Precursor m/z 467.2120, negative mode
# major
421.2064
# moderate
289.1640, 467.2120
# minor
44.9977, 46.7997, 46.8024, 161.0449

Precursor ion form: [M+HCOO]-
Chemical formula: C19H34O10
Major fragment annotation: 421.2064 C19H33O10-; 289.1640 C14H25O6-; 44.9977 CHO2-
To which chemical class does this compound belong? Fatty Acyls / Fatty acyl glycosides
Q: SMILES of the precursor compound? C=CC(CCCCC)OC1OC(COC2OCC(O)C(O)C2O)C(O)C(O)C1O
Identify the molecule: 1-Octen-3-yl primeveroside
Instrument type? Orbitrap ID-X
CE: NCE 15%
